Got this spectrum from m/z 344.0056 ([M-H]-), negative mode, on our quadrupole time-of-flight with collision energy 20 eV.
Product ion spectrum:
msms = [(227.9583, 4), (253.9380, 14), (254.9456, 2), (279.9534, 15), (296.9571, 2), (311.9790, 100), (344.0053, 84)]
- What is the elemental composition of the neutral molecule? C12H13BrFN3O3
- formula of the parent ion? C12H12BrFN3O3-
- SMILES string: Brc1cc2nc(NC(=O)C(COC)OC)[nH]c2cc1F
